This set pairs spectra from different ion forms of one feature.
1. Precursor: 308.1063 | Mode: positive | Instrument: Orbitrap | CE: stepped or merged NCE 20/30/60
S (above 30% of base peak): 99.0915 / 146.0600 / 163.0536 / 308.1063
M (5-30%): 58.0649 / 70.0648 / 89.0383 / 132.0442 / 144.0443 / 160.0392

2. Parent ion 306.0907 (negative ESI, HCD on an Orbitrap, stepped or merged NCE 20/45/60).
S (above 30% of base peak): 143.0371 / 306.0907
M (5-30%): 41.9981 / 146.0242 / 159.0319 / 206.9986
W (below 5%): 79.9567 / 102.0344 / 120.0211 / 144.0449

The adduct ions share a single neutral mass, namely 307.0990 from 308.1063 as [M+H]+; 307.0980 from 306.0907 as [M-H]-.
FORMULA: C14H17N3O3S
FRAGMENTS: from the [M+H]+ precursor, 163.0536 C5H11N2O2S+, 146.0600 C9H8NO+, 144.0443 C9H6NO+, 99.0915 C5H11N2+, 70.0648 C4H8N+
CLASS: Isoquinolones and derivatives
SMILES: c1c[nH]c(=O)c2cccc(S(=O)(=O)N3CCCNCC3)c12
NAME: Hydroxyfasudil
